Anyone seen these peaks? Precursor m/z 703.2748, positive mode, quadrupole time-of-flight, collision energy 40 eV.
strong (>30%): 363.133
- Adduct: [2M+Na]+
- Molecular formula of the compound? C19H20N2O4
- Putative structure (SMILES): O=C(O)C1CC2CCCCC2N1C(=O)c1coc(-c2ccccc2)n1
- Proper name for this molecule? 1-(2-phenyl-1,3-oxazole-4-carbonyl)-octahydro-1H-indole-2-carboxylic acid
